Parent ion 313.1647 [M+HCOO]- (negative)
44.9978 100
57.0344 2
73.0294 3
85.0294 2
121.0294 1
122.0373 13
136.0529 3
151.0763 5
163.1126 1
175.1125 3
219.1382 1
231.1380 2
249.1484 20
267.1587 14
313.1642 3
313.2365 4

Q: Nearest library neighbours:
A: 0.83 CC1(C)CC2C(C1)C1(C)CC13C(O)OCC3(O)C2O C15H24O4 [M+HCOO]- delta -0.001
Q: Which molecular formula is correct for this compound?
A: C15H24O4
Q: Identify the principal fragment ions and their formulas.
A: 267.1587 C15H23O4-, 249.1484 C15H21O3-, 151.0763 C9H11O2-, 122.0373 C7H6O2-, 73.0294 C3H5O2-
Q: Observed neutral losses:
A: CH2O2 (formic acid from the adduct) to 267.1587
Q: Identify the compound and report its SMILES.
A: C=C(C)C1CC(O)C(C)C12CC(O)C1(C)OC1C2O
Q: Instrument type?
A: Orbitrap ID-X, MSn scans merged into one pseudo-MS2
Q: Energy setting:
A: merged NCE 15/20/40/60
